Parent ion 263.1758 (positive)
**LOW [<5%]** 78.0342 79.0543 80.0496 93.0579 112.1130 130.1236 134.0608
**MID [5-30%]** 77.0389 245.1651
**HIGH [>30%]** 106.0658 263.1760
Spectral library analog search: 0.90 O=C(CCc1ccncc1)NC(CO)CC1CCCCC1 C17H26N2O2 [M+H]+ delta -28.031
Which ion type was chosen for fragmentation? [M+H]+
Formula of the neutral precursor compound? C15H22N2O2
Fragment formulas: 245.1651 C15H21N2O+; 134.0608 C8H8NO+; 130.1236 C7H16NO+; 112.1130 C7H14N+; 106.0658 C7H8N+; 78.0342 C5H4N+; 77.0389 C6H5+
Structural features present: amide; alcohol; pyridine; piperidine
Connectivity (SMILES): CC(O)C1CCN(C(=O)CCc2ccncc2)CC1
MS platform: Bruker timsTOF Pro 2
CE: stepped 20/40/60 eV
CCS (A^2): 168.8
